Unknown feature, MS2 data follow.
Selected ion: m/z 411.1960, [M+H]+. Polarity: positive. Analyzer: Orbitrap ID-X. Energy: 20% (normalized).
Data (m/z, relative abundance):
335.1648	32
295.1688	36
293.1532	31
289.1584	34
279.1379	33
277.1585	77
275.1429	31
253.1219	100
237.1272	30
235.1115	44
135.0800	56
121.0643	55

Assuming [M+H]+, what neutral mass results? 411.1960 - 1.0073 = 410.1887 Da.
Against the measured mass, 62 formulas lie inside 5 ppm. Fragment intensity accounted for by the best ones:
C21H26N6OS -0.4 ppm, 100%
C25H27FO4 -1.5 ppm, 100%
C22H28F2O5 -4.3 ppm, 100%
While C22H28F2O5 and C25H27FO4 explain an equal share of the peaks, the assignment goes to C22H28F2O5 (-4.3 ppm, RDBE 8).
MS2 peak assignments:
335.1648 C19H24FO4+, loss of C3H5FO
253.1219 C17H17O2+, loss of C5H12F2O3
135.0800 C9H11O+, loss of C13H18F2O4
121.0643 C8H9O+, loss of C14H20F2O4
Into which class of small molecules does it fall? Steroids and steroid derivatives / Hydroxysteroids
Best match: C12CC(C)C(O)(C(=O)CO)C1(C)CC(O)C1(F)C2CC(F)C2=CC(=O)C=CC21C [C22H28F2O5]
